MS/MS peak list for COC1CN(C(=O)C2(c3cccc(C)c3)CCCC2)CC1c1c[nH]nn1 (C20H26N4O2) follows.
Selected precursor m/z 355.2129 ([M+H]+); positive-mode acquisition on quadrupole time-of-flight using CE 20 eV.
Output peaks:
(105.0701 31) <C8H9+>
(112.0761 21) <C6H10NO+>
(159.1173 999) <C12H15+>
(169.1090 217) <C7H13N4O+>
(355.2131 280) <C20H27N4O2+>
CCS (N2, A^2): 183.7
